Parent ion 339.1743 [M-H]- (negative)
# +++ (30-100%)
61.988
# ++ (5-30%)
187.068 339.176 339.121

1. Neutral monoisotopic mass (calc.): 340.1812
2. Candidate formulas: C18H21FN6 (+1.2 ppm), C25H24O (-3.3 ppm), C17H31ClF2S (+3.7 ppm), C17H26ClFN4 (-4.2 ppm); 20 CHNOPSFCl formulas within 5 ppm
3. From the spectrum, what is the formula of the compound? C18H21FN6
4. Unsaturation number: 11
5. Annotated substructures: tertiary amine; benzene ring; imidazole; aryl fluoride
6. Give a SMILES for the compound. CCn1nc(C)c(CN2CCc3[nH]cnc3C2c2ccc(F)cc2)n1
7. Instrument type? Orbitrap ID-X
8. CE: 20% (normalized)
